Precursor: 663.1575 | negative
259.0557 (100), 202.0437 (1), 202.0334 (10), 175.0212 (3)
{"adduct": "[2M-H]-", "formula": "C16H16N2O4S", "fragments": "202.0334 C11H8NOS-", "groups": "carboxylic acid; amide; benzene ring; thiazole", "smiles": "N(C)C(=O)c1cnc(C=Cc2cccc(OC(C)C(=O)O)c2)s1", "instrument": "Bruker timsTOF Pro 2", "collision_energy": "60 eV", "ccs": "236.7"}
